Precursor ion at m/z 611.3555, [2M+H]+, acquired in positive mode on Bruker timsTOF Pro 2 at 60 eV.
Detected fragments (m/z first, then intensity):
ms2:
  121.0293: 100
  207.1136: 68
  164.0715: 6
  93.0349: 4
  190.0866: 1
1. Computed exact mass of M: 305.1739
2. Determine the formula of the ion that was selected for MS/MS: C32H47N6O6+
3. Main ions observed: 207.1136 C11H15N2O2+, 164.0715 C9H10NO2+, 121.0293 C7H5O2+
4. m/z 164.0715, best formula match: C9H10NO2+
5. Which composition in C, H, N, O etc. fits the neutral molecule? C16H23N3O3
6. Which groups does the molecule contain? amide, phenol, urea, benzene ring, piperazine
7. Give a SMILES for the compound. CCC(C)NC(=O)N1CCN(C(=O)c2cccc(O)c2)CC1
